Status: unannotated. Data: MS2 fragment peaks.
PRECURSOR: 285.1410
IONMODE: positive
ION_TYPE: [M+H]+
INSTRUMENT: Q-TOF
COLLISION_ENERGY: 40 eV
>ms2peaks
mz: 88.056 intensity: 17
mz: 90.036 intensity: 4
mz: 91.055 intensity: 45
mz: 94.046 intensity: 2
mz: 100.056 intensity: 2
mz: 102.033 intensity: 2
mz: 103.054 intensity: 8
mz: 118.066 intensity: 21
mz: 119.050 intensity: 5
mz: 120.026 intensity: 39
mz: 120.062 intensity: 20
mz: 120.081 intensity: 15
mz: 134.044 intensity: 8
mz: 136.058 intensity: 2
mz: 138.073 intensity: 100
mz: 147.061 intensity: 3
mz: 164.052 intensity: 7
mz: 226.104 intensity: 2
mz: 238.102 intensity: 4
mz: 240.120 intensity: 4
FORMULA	C14H18F2N2O2
SMILES	NCC(C(=O)N1CCOCC(F)(F)C1)c1ccccc1
NAME	3-amino-1-(6,6-difluoro-1,4-oxazepan-4-yl)-2-phenylpropan-1-one
